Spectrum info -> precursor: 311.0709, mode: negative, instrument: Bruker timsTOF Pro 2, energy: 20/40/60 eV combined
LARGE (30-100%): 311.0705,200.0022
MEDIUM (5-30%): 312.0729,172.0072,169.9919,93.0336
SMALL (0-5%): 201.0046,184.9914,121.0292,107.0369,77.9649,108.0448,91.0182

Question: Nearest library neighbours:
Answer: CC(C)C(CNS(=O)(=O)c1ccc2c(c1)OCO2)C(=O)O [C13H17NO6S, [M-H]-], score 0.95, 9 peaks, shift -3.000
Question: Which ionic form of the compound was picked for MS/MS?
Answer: [M-H]-
Question: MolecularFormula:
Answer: C13H16N2O5S
Question: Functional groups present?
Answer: lactam; sulfonamide; benzene ring
Question: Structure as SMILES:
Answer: CC1NC(=O)CCC1NS(=O)(=O)c1ccc2c(c1)OCO2
